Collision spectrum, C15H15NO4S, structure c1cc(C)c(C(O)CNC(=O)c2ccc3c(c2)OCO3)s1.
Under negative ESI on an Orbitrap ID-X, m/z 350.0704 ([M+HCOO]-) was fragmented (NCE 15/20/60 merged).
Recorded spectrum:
strong (>30%):
44.9977 206.0449 304.0641
medium (5-30%):
84.0085 97.0111
weak (<5%):
41.9980 109.0288 148.0395
